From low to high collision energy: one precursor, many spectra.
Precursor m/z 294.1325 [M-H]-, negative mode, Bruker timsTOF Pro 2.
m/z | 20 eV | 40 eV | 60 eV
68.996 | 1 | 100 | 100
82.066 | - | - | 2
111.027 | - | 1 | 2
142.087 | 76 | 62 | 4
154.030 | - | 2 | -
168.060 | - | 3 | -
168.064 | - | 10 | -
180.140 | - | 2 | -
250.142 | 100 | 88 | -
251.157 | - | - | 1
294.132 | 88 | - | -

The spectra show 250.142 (C12H19F3NO-) as the strongest signal at low energy, with 68.996 (CF3-) taking its place at high energy.
- Elemental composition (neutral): C13H20F3NO3
- Suggested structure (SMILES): CC1C(C(=O)O)CCCN1C(=O)CC(C)(C)C(F)(F)F
